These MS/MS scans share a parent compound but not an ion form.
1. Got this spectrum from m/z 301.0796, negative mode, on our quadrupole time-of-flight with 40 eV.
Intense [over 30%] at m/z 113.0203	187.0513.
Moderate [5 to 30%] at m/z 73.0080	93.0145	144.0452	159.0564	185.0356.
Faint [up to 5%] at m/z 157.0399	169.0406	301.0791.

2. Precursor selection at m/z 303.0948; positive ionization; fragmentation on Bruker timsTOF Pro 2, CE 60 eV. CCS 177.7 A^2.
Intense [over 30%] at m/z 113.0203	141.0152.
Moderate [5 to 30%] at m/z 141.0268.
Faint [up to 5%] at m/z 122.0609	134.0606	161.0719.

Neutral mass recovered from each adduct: 302.0869 from 301.0796 as [M-H]-, 302.0875 from 303.0948 as [M+H]+.
Formula	C16H12F2N2O2
Fragments	from the [M-H]- precursor, 187.0513 C10H7N2O2-; 159.0564 C9H7N2O-; 144.0452 C9H6NO-; 113.0203 C6H3F2-; 93.0145 C6H2F-
Smiles	O=C1CCc2ccc(NC(=O)c3ccc(F)c(F)c3)cc2N1
